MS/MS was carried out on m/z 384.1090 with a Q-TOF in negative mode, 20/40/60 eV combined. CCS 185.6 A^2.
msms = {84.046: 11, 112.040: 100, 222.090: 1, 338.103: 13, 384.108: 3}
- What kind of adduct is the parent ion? [M+HCOO]-
- Deduce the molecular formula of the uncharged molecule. C14H18ClN5O3
- Which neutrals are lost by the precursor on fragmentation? CH2O2 (formic acid from the adduct) to 338.103
- Molecular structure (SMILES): CNC(=O)C1CC(=O)N(C2CN(C(=O)c3c(Cl)cnn3C)C2)C1
